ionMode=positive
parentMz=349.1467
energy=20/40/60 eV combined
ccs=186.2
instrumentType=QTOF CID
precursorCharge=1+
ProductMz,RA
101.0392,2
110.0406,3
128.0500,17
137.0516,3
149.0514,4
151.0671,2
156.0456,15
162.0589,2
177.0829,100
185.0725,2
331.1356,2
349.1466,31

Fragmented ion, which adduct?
[M+H]+
What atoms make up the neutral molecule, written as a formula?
C20H17FN4O
Structure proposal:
n1c(CCNC(=O)c2ccc3ncccc3c2)n(C)c2cccc(F)c12
